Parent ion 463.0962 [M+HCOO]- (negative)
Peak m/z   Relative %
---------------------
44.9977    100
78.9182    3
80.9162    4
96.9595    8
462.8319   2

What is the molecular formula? C18H19ClN6O2S
Which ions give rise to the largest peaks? 96.9595 HO4S-
Annotation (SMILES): O=S(=O)(c1cccc(Cl)c1)N1CCN(c2cnn3c(C4CC4)nnc3c2)CC1
What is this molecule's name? 1-(3-CHLOROBENZENESULFONYL)-4-{3-CYCLOPROPYL-[1,2,4]TRIAZOLO[4,3-B]PYRIDAZIN-7-YL}PIPERAZINE
MS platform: Orbitrap ID-X
Which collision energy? stepped or merged NCE 15/20/60
